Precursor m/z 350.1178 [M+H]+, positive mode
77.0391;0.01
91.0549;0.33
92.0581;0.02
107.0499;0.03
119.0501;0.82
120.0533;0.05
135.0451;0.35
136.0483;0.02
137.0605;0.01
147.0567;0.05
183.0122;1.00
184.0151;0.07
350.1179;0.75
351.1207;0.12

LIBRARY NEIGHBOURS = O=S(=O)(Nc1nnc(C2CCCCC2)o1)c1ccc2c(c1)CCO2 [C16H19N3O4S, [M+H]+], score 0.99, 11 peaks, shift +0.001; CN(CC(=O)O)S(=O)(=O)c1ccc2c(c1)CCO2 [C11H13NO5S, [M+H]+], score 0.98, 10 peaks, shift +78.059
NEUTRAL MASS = 349.1096
CANDIDATE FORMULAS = C14H24NO5PS (-2.2 ppm), C16H19N3O4S (+2.6 ppm), C8H15F4N7O4 (-4.7 ppm), C11H25FNO6PS (-5.4 ppm); 88 CHNOPSFCl formulas within 10 ppm
FORMULA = C16H19N3O4S
FRAGMENTS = 183.0122 C8H7O3S+, 147.0567 C8H7N2O+, 119.0501 C8H7O+, 107.0499 C7H7O+, 91.0549 C7H7+
SMILES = O=S(=O)(Nc1nnc(CC2CCCC2)o1)c1ccc2c(c1)CCO2
INSTRUMENT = Bruker timsTOF Pro 2
COLLISION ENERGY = 20/40/60 eV combined
CCS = 186.5
